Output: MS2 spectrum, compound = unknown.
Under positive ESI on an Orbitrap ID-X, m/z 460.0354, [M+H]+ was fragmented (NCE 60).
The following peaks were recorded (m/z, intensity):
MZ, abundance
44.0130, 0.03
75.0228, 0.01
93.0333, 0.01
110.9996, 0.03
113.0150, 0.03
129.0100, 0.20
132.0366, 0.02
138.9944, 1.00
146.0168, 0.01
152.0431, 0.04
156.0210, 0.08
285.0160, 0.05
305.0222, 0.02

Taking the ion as [M+H]+, the neutral mass is 460.0354 - 1.0073 = 459.0281 Da.
196 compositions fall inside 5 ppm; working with C18H11Cl2F4N5O (+1.0 ppm; RDBE 13).
So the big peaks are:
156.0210 C7H7ClNO+, loss of C11H5ClF4N4
138.9944 C7H4ClO+, loss of C11H8ClF4N5
Proposed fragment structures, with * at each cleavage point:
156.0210 *NC(=O)c1cccc(Cl)c1
138.9944 *C(=O)c1cccc(Cl)c1
Top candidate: Parimifasor, C18H11Cl2F4N5O, SMILES O=C(NC(=Nc1cc(C(F)(F)F)[nH]n1)Nc1cc(F)cc(Cl)c1)c1cccc(Cl)c1
Stereo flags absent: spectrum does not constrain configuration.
